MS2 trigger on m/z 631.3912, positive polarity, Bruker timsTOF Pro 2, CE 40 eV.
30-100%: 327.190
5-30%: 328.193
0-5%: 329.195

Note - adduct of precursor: [2M+Na]+. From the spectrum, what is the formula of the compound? C15H24N6O.
